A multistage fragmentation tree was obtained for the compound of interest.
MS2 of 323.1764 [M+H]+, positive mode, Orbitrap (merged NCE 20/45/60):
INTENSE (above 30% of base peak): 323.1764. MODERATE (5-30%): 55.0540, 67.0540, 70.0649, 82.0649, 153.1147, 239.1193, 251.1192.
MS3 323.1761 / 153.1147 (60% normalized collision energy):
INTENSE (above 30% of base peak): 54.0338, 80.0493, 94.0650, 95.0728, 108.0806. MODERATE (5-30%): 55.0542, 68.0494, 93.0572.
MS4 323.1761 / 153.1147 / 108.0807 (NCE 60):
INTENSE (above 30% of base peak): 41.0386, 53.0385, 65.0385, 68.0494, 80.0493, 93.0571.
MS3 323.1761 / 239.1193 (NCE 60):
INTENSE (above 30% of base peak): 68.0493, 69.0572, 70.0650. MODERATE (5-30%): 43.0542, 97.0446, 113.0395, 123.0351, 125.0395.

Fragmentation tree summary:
C17H24FN2O3+, minus C8H9FNO2 gives C9H15NO+, minus C2H5O gives C7H10N+
C17H24FN2O3+, minus C5H8O gives C12H16FN2O2+
Formula	C17H23FN2O3
Name	2-(4-Fluorophenoxy)-N-[1-(oxan-4-yl)pyrrolidin-3-yl]acetamide
Smiles	O=C(COc1ccc(F)cc1)NC1CCN(C2CCOCC2)C1
